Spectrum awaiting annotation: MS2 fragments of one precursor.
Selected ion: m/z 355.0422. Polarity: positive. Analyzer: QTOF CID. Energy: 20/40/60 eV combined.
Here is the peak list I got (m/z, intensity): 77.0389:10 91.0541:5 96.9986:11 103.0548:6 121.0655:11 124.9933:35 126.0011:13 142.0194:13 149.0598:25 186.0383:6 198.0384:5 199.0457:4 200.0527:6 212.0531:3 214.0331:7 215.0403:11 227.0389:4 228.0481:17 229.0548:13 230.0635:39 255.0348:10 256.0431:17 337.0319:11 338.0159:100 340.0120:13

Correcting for [M+H]+, the parent compound comes out at 355.0422 - 1.0073 = 354.0349 Da.
Candidate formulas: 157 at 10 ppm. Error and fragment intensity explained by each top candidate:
C14H14N2O5S2 +1.4 ppm, 97%
C11H15FN2O6S2 -1.8 ppm, 97%
C15H10N6OS2 -2.3 ppm, 97%
Fragment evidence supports C14H14N2O5S2 and C15H10N6OS2 equally; accepted formula C14H14N2O5S2 at +1.4 ppm with RDBE 9.
Reading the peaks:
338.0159 C14H12NO5S2+, loss of ammonia (H3N)
337.0319 C14H13N2O4S2+, loss of water (H2O)
149.0598 C9H9O2+, loss of C5H6N2O3S2
142.0194 C5H6N2OS+, loss of C9H9O4S
126.0011 C5H4NOS+, loss of C9H11NO4S
124.9933 C5H3NOS+, loss of C9H12NO4S
121.0655 C8H9O+, loss of C6H6N2O4S2
96.9986 C4H3NS+, loss of C10H12NO5S
77.0389 C6H5+, loss of C8H10N2O5S2; phenyl
Here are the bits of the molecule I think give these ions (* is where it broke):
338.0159 *C(=O)c1sccc1NS(=O)(=O)c1cc(C(=O)O)cc(C)c1C
337.0319 *C(=O)c1cc(C)c(C)c(S(=O)(=O)Nc2ccsc2C(N)=O)c1
149.0598 *c1cc(C(=O)O)cc(C)c1C
142.0194 *Nc1ccsc1C(N)=O
Result: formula C14H14N2O5S2, SMILES Cc1cc(C(=O)O)cc(S(=O)(=O)Nc2ccsc2C(N)=O)c1C
